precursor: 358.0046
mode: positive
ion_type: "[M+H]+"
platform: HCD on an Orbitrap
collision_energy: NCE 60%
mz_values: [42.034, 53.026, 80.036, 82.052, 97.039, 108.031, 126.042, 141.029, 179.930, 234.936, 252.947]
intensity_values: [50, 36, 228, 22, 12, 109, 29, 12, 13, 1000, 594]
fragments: 234.936 C5H4IN2O+, 108.031 C5H4N2O+, 80.036 C4H4N2+
formula: C12H12IN3O2
groups: amide, methoxy, benzene ring, pyrazole
smiles: COc1cccc(NC(=O)c2nn(C)cc2I)c1
name: 4-iodo-N-(3-methoxyphenyl)-1-methyl-1H-pyrazole-3-carboxamide
